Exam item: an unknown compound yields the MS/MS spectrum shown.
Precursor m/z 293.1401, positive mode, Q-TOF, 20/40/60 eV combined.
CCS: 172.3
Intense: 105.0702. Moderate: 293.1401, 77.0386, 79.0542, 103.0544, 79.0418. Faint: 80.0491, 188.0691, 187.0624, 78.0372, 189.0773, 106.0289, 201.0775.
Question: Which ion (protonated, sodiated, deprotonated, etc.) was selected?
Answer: [M+H]+
Question: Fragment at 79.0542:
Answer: C6H7+
Question: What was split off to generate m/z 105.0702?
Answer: C9H8N4O
Question: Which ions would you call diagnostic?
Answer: 77.0386 = phenyl
Question: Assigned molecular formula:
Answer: C17H16N4O
Question: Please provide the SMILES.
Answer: Cc1ccc(Cn2nccc2NC(=O)c2cccnc2)cc1
